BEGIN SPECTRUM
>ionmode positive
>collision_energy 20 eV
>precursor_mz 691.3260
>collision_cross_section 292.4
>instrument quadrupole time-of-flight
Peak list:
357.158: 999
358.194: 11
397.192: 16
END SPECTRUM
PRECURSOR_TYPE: [2M+Na]+
Elemental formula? C21H22N2O2
What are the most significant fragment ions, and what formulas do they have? 357.158 C21H22N2NaO2+
